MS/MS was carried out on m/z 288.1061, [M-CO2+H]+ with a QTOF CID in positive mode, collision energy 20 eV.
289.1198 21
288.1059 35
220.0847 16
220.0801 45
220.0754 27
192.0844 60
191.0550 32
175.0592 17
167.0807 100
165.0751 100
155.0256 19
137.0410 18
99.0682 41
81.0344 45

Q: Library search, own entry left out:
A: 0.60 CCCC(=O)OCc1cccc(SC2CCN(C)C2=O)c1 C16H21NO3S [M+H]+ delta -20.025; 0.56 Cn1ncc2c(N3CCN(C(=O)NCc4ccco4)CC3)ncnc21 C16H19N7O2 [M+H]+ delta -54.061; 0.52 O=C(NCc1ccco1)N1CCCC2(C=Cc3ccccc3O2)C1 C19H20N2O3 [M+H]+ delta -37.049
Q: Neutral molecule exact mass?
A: 331.0878
Q: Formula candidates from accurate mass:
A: C17H17NO4S (+2.5 ppm), C8H22N5O3PS2 (-4.6 ppm), C21H9N5 (+8.6 ppm); 69 CHNOPSFCl formulas within 10 ppm
Q: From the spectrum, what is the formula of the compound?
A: C17H17NO4S
Q: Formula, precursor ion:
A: C16H18NO2S+
Q: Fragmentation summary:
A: 220.0801 C12H14NOS+; 192.0844 C11H14NS+; 191.0550 C11H11OS+; 175.0592 C11H11S+; 165.0751 C10H13S+; 99.0682 C5H9NO+; 81.0344 C5H5O+
Q: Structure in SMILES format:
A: CN1CCC(Sc2cccc(COC(=O)c3ccco3)c2)C1=O
